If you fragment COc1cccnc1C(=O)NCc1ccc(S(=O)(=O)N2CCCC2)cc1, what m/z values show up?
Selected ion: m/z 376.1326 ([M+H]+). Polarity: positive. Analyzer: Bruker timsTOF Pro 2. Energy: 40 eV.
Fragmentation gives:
# STRONG (above 30% of base peak)
78.0349,108.0451,160.1130
# MEDIUM (5-30%)
136.0400
# WEAK (below 5%)
118.0661
Collision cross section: 196.9
